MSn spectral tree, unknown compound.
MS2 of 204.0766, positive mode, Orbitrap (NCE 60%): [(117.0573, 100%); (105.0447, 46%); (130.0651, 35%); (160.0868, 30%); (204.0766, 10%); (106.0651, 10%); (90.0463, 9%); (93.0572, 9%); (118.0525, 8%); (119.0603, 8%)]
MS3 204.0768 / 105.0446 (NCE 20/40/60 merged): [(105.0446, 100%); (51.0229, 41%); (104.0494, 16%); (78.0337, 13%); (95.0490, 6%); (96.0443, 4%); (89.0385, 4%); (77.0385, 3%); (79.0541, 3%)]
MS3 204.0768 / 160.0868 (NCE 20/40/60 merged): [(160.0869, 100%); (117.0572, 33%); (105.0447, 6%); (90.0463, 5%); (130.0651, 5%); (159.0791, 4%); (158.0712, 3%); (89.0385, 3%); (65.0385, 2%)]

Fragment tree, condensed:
C10H10N3O2+, minus CO2 gives C9H10N3+
ADDUCT	[M+H]+
FORMULA	C10H9N3O2
SMILES	Cn1nc(-c2ccncc2)cc1C(=O)O
NAME	1-methyl-3-(pyridin-4-yl)-1H-pyrazole-5-carboxylic acid
